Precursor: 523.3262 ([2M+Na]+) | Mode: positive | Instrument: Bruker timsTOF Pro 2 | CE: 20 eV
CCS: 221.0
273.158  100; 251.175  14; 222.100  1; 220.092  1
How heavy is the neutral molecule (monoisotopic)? 250.1681. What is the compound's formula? C14H22N2O2. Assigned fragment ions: 273.158 C14H22N2NaO2+.
